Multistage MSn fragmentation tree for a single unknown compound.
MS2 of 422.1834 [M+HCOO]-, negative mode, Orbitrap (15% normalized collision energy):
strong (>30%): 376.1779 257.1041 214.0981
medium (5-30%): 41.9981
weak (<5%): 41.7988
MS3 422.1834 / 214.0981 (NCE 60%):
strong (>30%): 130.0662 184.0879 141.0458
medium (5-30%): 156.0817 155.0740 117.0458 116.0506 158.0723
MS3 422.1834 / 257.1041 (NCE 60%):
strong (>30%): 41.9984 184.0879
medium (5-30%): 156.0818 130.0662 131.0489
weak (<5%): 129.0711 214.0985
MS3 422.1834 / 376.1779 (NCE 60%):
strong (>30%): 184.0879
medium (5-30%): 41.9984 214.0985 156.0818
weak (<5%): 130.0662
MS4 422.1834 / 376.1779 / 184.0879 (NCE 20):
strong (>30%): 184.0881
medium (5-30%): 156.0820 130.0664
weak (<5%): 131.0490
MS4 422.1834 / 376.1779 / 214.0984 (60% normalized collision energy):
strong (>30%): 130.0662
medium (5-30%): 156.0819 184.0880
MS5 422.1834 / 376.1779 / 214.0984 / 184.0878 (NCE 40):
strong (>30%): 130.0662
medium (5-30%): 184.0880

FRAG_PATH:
C22H24N5O4-, minus C10H12N2O3 gives C12H12N3O-
C22H24N5O4-, minus C9H11NO2 gives C13H13N4O2-
C22H24N5O4-, minus CH2O2 gives C21H22N5O2-, minus C10H12N2O2 gives C11H10N3-
C22H24N5O4-, minus CH2O2 gives C21H22N5O2-, minus C9H10N2O gives C12H12N3O-, minus CH2O gives C11H10N3-
Q: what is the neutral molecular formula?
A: C21H23N5O2
Q: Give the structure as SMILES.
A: Cc1cnccc1CCNC(=O)Nc1cccc(-c2n[nH]c3c2COCC3)c1
